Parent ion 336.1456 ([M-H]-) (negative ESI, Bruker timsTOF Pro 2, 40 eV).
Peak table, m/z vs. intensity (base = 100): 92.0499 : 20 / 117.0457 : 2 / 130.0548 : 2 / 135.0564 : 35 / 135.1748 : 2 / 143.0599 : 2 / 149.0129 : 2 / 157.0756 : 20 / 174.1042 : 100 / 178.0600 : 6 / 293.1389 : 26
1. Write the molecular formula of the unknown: C18H19N5O2
2. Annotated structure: NC(=O)Nc1ccc(C(=O)NCCCc2nc3ccccc3[nH]2)cc1
